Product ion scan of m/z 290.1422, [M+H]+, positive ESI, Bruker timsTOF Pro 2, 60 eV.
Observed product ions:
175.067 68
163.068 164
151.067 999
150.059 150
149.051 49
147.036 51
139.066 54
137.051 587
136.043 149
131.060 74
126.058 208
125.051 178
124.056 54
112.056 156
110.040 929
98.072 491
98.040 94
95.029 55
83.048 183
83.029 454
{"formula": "C14H16FN5O", "rdbe": "9", "groups": "lactam, aniline nitrogen, benzene ring, aryl fluoride", "smiles": "CCc1nc(CN2CCC(=O)Nc3cc(F)ccc32)n[nH]1"}
